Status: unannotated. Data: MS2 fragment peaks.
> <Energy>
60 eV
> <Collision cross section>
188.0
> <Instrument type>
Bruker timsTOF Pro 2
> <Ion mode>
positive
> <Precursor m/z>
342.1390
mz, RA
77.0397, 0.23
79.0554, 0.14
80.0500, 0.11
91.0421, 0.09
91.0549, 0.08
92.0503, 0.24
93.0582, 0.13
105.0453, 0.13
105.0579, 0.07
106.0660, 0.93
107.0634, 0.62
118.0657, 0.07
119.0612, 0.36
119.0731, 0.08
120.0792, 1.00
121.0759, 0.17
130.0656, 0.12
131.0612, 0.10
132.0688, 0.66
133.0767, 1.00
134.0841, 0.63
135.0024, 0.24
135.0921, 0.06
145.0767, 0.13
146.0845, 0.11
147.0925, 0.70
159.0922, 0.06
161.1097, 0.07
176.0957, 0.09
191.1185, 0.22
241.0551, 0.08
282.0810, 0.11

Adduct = [M+H]+
Neutral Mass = 341.1310
Precursor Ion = C17H20N5OS+
Fragments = 147.0925 C9H11N2+; 135.0024 C6H3N2S+; 134.0841 C8H10N2+; 133.0767 C8H9N2+; 132.0688 C8H8N2+; 119.0612 C7H7N2+; 92.0503 C6H6N+; 77.0397 C6H5+
Formula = C17H19N5OS
Rdbe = 11
Groups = aniline nitrogen; pyridine; morpholine; thiophene; pyrimidine
Smiles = CC1CN(c2ccc(CNc3ncnc4sccc34)cn2)CCO1
Name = N-{[6-(2-methylmorpholin-4-yl)pyridin-3-yl]methyl}thieno[2,3-d]pyrimidin-4-amine
